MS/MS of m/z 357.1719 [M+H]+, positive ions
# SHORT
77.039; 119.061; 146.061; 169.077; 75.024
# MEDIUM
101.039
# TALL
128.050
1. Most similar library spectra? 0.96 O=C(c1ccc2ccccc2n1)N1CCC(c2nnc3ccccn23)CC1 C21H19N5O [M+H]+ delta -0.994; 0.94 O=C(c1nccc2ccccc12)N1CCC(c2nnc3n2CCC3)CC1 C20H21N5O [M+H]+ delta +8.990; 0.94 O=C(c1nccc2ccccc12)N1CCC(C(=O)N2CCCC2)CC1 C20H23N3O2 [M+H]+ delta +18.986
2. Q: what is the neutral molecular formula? C22H20N4O
3. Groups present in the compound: amide, benzene ring, pyridine, piperidine, imidazole
4. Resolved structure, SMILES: O=C(c1ccc2ccccc2n1)N1CCC(c2nc3ccccc3[nH]2)CC1
5. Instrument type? Bruker timsTOF Pro 2
6. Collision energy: 60 eV
7. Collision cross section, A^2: 181.8
